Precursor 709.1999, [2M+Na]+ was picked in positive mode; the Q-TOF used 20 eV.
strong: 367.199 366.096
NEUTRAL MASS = 343.1056
FORMULA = C18H17NO6
